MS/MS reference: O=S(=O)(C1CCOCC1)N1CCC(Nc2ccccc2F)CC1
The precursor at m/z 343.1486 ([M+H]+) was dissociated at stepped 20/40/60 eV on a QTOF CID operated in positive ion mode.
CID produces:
<peaks>
343.1493 = 1000 C16H24FN2O3S+
168.1388 = 786
84.0810 = 696 C5H10N+
96.0811 = 552
85.0651 = 314 C5H9O+
232.1005 = 197 C10H18NO3S+
98.0967 = 190
67.0547 = 179 C5H7+
164.0874 = 162 C10H11FN+
152.0874 = 155 C9H11FN+
148.0452 = 148
112.0561 = 117 C6H7FN+
147.1170 = 114
223.0702 = 92 C11H12FN2S+
207.1291 = 91
130.0322 = 90 C5H8NOS+
</peaks>
Ion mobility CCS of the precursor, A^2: 175.5
